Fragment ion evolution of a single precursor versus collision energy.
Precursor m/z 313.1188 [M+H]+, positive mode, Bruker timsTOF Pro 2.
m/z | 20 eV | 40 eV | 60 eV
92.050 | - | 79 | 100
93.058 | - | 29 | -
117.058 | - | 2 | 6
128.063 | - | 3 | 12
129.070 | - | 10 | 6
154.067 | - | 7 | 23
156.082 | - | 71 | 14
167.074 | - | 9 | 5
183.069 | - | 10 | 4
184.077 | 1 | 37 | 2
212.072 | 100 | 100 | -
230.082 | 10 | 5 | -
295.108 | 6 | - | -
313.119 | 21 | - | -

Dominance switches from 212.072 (C13H10NO2+) to 92.050 (C6H6N+) across the collision energy range.
Which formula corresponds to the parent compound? C17H16N2O4. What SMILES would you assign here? C1CC1(NC(=O)c1cccc(OCc2cccnc2)c1)C(=O)O.
